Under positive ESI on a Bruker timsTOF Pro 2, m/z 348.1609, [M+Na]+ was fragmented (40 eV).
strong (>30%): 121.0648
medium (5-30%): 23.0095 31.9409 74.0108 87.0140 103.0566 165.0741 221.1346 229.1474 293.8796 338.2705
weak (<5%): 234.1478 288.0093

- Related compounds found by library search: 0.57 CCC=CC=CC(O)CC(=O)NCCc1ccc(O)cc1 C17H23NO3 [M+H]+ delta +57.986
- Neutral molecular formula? C17H27NO3S
- Enter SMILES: N1(C(=O)C2CC23CCS(=O)(=O)CC3)CCCC1C1CCCC1
